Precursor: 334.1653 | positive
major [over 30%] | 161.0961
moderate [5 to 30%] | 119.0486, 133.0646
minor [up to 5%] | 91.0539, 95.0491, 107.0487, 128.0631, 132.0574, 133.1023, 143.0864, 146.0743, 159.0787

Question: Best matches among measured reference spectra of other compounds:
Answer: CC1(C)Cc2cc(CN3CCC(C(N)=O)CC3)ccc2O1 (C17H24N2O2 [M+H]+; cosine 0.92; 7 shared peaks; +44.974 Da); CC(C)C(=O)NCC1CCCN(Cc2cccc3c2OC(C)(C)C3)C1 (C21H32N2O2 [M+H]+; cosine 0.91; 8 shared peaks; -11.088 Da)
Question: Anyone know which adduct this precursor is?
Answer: [M+H]+
Question: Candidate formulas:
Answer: C18H23NO5 (+1.2 ppm), C14H24F5NS (+9.2 ppm), C13H21F2N5O3 (-9.7 ppm), C12H21F2N7S (+9.9 ppm); 39 CHNOPSFCl formulas within 10 ppm
Question: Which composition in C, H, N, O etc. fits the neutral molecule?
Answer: C18H23NO5
Question: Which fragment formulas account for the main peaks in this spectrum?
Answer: 161.0961 C11H13O+, 146.0743 C10H10O+, 133.0646 C9H9O+, 119.0486 C8H7O+, 91.0539 C7H7+
Question: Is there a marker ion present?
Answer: 91.0539 = benzyl/tropylium
Question: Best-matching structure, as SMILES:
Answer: CC1(C)CC(NC(=O)C2=CC(O)C(O)C(O)C2)c2ccccc2O1
Question: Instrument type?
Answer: Bruker timsTOF Pro 2
Question: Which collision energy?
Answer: 40 eV
Question: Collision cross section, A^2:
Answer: 267.1
